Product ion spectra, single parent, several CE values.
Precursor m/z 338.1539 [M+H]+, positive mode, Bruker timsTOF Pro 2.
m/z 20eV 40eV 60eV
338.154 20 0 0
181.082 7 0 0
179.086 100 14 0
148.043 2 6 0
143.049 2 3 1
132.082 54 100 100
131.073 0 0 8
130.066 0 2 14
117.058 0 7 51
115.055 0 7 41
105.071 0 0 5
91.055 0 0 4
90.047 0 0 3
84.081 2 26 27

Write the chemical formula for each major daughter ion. 132.082 C9H10N+; 130.066 C9H8N+; 117.058 C8H7N+; 115.055 C9H7+; 84.081 C5H10N+
Formula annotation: C16H23N3O3S
Suggested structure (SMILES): CNS(=O)(=O)C1CCCN(C(=O)C2(N)Cc3ccccc3C2)C1
